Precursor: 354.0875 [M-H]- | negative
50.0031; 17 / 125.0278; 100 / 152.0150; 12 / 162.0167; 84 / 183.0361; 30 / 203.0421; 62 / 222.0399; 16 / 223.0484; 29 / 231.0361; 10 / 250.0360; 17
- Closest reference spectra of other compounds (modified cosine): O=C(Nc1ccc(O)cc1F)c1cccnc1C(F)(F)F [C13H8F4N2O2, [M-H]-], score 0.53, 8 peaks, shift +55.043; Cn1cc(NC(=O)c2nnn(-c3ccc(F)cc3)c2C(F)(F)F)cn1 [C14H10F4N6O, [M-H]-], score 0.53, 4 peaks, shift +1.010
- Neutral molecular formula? C16H13F4N3O2
- Fragment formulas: 250.0360 C12H5F3N2O-, 223.0484 C11H6F3N2-, 183.0361 C11H4FN2-, 162.0167 C6H3F3NO-, 125.0278 C6H4FNO-
- Which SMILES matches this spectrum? NC1(C(=O)Nc2ccc(Oc3ccc(C(F)(F)F)cn3)c(F)c2)CC1
- Instrument: Orbitrap ID-X
- Energy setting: 60% (normalized)
